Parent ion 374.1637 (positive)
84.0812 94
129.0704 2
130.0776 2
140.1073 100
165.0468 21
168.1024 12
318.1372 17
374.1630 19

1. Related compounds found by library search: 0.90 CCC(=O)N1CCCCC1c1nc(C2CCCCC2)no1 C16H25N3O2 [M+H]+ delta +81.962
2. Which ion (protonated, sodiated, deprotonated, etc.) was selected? [M+H]+
3. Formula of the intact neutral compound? C20H24ClN3O2
4. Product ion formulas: 318.1372 C17H21ClN3O+, 165.0468 C10H10Cl+, 140.1073 C8H14NO+, 84.0812 C5H10N+
5. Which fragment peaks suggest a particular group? 84.0812 = tetrahydropyridinium (piperidine type)
6. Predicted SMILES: C1CCC(c2nc(C3(c4cccc(Cl)c4)CCC3)no2)N(C(=O)CC)C1
7. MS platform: Bruker timsTOF Pro 2
8. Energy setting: 20 eV
9. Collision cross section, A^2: 186.0
